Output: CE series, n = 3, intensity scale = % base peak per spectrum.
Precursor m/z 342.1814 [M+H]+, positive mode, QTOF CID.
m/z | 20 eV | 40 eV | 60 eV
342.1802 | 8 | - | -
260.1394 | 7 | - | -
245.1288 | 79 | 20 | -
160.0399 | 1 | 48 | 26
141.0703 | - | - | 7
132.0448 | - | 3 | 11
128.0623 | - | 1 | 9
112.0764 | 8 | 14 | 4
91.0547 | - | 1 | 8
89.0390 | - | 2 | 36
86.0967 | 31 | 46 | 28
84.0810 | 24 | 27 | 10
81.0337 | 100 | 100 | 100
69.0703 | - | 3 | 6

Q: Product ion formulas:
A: 245.1288 C14H17N2O2+; 160.0399 C9H6NO2+; 132.0448 C8H6NO+; 112.0764 C6H10NO+; 89.0390 C7H5+; 86.0967 C5H12N+; 84.0810 C5H10N+; 81.0337 C5H5O+
Q: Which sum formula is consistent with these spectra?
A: C19H23N3O3
Q: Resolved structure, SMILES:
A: C1CC(C)CN1C(=O)NCc1cccc(C(=O)NCc2ccco2)c1
